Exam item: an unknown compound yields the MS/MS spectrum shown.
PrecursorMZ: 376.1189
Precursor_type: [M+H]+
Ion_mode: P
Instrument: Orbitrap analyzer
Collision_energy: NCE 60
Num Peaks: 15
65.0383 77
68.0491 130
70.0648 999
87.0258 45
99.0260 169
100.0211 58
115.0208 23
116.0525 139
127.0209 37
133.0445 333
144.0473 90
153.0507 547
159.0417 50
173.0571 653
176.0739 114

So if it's [M+H]+, the molecule itself is 376.1189 - 1.0073 = 375.1116 Da.
5 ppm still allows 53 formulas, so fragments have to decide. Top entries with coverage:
C17H20F3NO3S +0.1 ppm, 100%
C11H22FN3O8S +1.2 ppm, 90%
C13H19F2N7S2 +1.3 ppm, 96%
m/z 144.0473: C6H10NOS+ (C17H20F3NO3S); unassigned (C13H19F2N7S2).
On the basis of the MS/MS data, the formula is C17H20F3NO3S (+0.1 ppm; 7 rings and double bonds).
Going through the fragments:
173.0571 C9H8F3+, loss of C8H13NO3S
153.0507 C9H7F2+, loss of C8H14FNO3S
133.0445 C9H6F+, loss of C8H15F2NO3S
99.0260 C5H7S+, loss of C12H14F3NO3
70.0648 C4H8N+, loss of C13H13F3O3S; pyrrolinium (proline/pyrrolidine immonium)
Substructures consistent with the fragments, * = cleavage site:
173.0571 *CCc1ccc(C(F)(F)F)cc1
70.0648 *C1CCN(*)C1
What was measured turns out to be COC(=O)CSC1CCN(C(=O)CCc2ccc(C(F)(F)F)cc2)C1, i.e. C17H20F3NO3S.
